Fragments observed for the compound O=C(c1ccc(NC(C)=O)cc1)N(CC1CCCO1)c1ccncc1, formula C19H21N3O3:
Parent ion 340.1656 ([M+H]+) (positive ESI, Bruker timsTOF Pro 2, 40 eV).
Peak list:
67.054 (12, C5H7+), 85.065 (33, C5H9O+), 92.050 (8, C6H6N+), 95.061 (7, C5H7N2+), 119.061 (5, C7H7N2+), 120.045 (100, C7H6NO+), 121.029 (17), 161.071 (9, C9H9N2O+), 162.056 (38, C9H8NO2+), 179.118 (48, C10H15N2O+)
